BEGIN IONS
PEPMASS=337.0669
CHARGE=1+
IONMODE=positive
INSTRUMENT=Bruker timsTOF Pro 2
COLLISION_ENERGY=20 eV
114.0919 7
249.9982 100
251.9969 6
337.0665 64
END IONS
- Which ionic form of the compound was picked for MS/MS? [M+H]+
- Monoisotopic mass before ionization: 336.0586
- Identify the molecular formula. C14H17BrN4O
- Structure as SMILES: Brc1cnc(NCCN2CCOCC2)c2ncccc12
